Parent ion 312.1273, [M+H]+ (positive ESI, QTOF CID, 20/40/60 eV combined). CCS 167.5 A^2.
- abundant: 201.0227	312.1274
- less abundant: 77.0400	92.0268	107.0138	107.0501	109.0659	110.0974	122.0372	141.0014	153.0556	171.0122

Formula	C15H21NO4S
Smiles	COc1cccc(OC)c1S(=O)(=O)N1CCC(C2CC2)C1
